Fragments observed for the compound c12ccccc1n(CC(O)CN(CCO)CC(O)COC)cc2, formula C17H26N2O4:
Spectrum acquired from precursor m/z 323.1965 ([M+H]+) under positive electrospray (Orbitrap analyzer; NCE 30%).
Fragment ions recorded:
88.076	136
130.065	169
132.081	999
144.081	72
146.096	33
156.081	72
162.112	93
170.096	29
174.091	30
176.107	42
206.138	26
323.196	232
